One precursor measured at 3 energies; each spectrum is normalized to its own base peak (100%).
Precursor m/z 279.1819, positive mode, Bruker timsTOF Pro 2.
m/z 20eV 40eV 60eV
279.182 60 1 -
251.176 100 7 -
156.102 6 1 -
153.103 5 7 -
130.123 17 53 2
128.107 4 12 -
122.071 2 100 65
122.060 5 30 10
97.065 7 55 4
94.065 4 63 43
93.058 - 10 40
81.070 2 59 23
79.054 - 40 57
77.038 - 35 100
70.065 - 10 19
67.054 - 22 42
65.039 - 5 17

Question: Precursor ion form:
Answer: [M+H]+
Question: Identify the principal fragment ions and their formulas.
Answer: 130.123 C7H16NO+, 128.107 C7H14NO+, 122.071 C6H8N3+, 122.060 C7H8NO+, 97.065 C6H9O+, 94.065 C6H8N+, 93.058 C6H7N+, 81.070 C6H9+
Question: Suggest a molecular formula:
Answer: C14H22N4O2
Question: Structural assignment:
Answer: CN(CC1CCCCO1)C(=O)C1CCc2[nH]nnc2C1
